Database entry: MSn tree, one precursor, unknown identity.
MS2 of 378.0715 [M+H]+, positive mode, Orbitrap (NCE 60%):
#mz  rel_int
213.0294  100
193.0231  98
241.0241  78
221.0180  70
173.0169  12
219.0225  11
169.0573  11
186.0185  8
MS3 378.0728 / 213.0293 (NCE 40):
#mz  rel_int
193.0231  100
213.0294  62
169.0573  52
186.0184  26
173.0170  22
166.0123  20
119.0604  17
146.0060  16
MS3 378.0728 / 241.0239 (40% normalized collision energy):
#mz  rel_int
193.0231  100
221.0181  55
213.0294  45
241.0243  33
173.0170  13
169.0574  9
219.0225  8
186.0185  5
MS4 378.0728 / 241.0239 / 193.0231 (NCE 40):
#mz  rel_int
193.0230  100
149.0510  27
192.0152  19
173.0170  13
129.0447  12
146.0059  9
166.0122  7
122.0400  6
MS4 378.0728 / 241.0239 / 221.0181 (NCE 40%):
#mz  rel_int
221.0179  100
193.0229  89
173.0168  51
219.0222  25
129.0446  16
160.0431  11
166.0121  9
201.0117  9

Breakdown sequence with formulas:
C17H14F2N3O3S+, minus C8H7NO3 gives C9H7F2N2S+
C17H14F2N3O3S+, minus C7H7NO2 gives C10H7F2N2OS+, minus CHFO gives C9H6FN2S+
C17H14F2N3O3S+, minus C7H7NO2 gives C10H7F2N2OS+, minus FH gives C10H6FN2OS+
{"formula": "C17H13F2N3O3S", "smiles": "Cc1cc(C(F)F)nc2sc(C(=O)Nc3ccc4c(c3)OCO4)c(N)c12"}
